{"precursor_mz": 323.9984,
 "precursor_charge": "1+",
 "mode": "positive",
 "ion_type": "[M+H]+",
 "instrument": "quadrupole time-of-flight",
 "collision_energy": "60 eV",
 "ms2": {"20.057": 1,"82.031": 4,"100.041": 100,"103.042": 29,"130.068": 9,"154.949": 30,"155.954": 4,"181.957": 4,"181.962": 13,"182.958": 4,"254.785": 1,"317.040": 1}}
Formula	C12H10BrN3O3
Smiles	O=C1OCCN1Cc1nc(-c2cccc(Br)c2)no1
